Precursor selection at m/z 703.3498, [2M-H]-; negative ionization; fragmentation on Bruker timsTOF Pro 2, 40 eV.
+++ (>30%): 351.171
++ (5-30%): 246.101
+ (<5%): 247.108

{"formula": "C21H24N2O3", "precursor_ion": "C42H47N4O6-", "groups": "carboxylic acid, amide, benzene ring, pyridine", "smiles": "Cc1ccccc1CN(Cc1ccccn1)C(=O)C1CCC(C(=O)O)C1"}
